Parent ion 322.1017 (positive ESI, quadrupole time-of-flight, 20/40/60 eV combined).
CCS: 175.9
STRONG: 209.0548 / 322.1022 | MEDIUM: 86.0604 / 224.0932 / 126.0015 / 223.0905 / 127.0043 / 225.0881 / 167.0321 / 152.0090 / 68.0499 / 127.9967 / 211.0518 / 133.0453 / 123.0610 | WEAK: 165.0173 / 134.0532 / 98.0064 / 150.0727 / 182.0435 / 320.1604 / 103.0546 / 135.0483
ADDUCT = [M+H]+
FORMULA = C15H16FN3O2S
PRECURSOR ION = C15H17FN3O2S+
FRAGMENTS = 209.0548 C10H10FN2S+; 86.0604 C4H8NO+; 68.0499 C4H6N+
GROUPS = amide; alcohol; secondary amine; benzene ring; pyrrolidine; thiazole; aryl fluoride
SMILES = O=C(Nc1nc(-c2ccc(F)cc2)c(C)s1)C1CC(O)CN1
